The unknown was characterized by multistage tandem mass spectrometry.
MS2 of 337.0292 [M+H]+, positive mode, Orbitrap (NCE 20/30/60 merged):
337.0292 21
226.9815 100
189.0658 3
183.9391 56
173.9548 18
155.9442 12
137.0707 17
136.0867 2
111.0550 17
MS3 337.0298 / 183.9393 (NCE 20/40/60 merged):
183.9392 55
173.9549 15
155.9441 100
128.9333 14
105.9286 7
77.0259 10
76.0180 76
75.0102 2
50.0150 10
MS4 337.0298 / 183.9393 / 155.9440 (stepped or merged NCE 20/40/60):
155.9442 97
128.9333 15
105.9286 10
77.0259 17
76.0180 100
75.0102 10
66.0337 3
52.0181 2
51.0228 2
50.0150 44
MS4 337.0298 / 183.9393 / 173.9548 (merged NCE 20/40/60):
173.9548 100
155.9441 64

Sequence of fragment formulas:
C13H14BrN4O2+, minus C7H11N3O gives C6H3BrNO+, minus CO gives C5H3BrN+
- Proposed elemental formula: C13H13BrN4O2
- Proposed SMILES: O=C(NCCn1nc(C)ccc1=O)c1cncc(Br)c1
